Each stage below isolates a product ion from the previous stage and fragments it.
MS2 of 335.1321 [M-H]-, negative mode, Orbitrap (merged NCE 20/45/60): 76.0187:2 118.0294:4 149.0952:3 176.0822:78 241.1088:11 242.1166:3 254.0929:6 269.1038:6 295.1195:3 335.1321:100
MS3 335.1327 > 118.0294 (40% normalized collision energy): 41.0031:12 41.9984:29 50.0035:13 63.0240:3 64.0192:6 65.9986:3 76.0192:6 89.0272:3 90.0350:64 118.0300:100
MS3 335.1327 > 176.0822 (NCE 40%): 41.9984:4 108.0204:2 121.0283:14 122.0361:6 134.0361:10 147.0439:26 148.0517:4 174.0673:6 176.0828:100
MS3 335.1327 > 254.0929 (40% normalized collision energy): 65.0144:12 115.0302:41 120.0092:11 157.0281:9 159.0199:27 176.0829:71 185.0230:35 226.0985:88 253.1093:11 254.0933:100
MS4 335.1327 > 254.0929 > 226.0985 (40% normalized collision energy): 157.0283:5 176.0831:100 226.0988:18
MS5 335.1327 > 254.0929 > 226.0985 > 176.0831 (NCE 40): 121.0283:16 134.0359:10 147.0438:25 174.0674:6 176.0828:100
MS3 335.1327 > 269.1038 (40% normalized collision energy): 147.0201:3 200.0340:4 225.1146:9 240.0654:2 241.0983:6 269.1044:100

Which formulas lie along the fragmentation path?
C16H17F2N4O2- -(C9H13F2N3O)-> C7H4NO-
C16H17F2N4O2- -(C7H7F2NO)-> C9H10N3O-
C16H17F2N4O2- -(C2H5F2N)-> C14H12N3O2- -(CO)-> C13H12N3O- -(C4H2)-> C9H10N3O-
C16H17F2N4O2- -(C2H4F2)-> C14H13N4O2-
Formula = C16H18F2N4O2
Smiles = O=C(Nc1cc(C2CCCC2)[nH]n1)c1ccc(OCC(F)F)nc1
Name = N-(5-cyclopentyl-1H-pyrazol-3-yl)-6-(2,2-difluoroethoxy)pyridine-3-carboxamide
